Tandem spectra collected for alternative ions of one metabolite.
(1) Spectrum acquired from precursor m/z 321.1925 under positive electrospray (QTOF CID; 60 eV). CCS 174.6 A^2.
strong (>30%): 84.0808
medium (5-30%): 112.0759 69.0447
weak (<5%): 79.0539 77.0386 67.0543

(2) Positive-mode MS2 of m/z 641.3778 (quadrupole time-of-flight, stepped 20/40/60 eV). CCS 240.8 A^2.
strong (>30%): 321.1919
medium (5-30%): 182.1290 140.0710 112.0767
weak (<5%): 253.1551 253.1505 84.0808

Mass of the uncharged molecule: 320.1852 from 321.1925 as [M+H]+, 320.1853 from 641.3778 as [2M+H]+.
Q: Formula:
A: C16H24N4O3
Q: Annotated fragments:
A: from the [2M+H]+ precursor, 321.1919 C16H25N4O3+, 182.1290 C9H16N3O+, 140.0710 C7H10NO2+, 112.0767 C6H10NO+
Q: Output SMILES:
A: O=C(CN1CCCCC1=O)NC1CC(Cn2ccnc2)CC1O
